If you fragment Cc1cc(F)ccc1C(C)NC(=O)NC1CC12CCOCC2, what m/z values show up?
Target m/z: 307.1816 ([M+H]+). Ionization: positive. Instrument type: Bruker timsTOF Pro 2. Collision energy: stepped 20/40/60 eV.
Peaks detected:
strong (>30%): 111.0812 115.0551 128.1079 137.0770
medium (5-30%): 77.0387 81.0701 82.0655 91.0548 93.0706 109.0456 110.0970 117.0705 135.0613 171.1132 307.1819
weak (<5%): 79.0548 98.0972 122.0533 141.1027
